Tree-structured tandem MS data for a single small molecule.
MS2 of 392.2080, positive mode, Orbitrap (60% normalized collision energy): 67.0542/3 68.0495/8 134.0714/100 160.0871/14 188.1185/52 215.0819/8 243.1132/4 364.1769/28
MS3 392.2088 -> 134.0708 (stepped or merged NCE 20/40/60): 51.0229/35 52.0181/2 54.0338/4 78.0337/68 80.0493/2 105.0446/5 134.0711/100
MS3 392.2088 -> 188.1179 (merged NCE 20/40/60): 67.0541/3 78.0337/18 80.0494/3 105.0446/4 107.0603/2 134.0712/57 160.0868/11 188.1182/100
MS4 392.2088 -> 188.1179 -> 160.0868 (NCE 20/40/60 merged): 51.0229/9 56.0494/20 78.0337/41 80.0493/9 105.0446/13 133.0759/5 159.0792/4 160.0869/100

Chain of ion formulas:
C22H26N5O2+ -(C15H18N2O2)-> C7H8N3+
C22H26N5O2+ -(C11H12N2O2)-> C11H14N3+ -(C2H4)-> C9H10N3+
How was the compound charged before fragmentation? [M+H]+
What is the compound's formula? C22H25N5O2
Compound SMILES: O=C1CN(C2CCN(c3cc(C4CCC4)ncn3)CC2)C(=O)N1c1ccccc1
